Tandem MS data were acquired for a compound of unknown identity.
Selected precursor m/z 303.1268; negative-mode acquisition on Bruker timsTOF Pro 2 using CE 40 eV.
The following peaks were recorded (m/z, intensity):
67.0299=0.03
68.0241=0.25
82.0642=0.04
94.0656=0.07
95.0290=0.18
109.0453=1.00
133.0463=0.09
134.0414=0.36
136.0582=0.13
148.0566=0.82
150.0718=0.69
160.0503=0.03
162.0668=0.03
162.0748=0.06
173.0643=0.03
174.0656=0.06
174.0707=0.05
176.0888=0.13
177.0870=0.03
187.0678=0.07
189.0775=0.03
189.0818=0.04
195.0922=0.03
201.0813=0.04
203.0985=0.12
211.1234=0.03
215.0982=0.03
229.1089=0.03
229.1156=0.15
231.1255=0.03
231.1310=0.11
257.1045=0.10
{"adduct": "[M-H]-", "formula": "C15H17FN4O2", "smiles": "c1(F)ccc(C(C(=O)O)N2CCCC(n3ccnn3)C2)cc1"}
